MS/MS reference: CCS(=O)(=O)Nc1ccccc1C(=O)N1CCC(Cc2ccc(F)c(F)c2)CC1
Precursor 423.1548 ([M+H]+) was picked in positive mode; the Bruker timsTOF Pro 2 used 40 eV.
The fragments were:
30-100% | 165.9963; 212.0386 [C9H10NO3S+]; 212.1253 [C12H16F2N+]
5-30% | 120.0449 [C7H6NO+]; 210.1100 [C12H14F2N+]; 329.1476
0-5% | 119.0372
